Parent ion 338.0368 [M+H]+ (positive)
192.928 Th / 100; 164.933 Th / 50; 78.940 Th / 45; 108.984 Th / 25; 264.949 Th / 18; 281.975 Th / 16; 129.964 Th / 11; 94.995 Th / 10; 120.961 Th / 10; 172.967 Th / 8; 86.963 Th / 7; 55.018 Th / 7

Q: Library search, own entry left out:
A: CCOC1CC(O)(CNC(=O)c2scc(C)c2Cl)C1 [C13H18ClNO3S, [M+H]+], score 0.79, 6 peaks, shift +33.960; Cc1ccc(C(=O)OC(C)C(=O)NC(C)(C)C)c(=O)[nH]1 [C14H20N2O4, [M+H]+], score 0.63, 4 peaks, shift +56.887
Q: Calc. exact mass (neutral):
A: 337.0306
Q: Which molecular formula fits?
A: C13H17Cl2NO3S
Q: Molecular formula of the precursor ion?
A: C13H18Cl2NO3S+
Q: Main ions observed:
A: 281.975 C9H10Cl2NO3S+, 264.949 C9H7Cl2O3S+, 192.928 C6H3Cl2OS+, 164.933 C5H3Cl2S+, 108.984 C6H2Cl+
Q: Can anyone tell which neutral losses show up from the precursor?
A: C4H8 (butene) to 281.975
Q: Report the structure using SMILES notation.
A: CC(C)(C)NC(=O)CCS(=O)(=O)c1cc(Cl)ccc1Cl
Q: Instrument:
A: Orbitrap ID-X, MSn scans merged into one pseudo-MS2
Q: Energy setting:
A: stepped or merged NCE 20/30/40/60
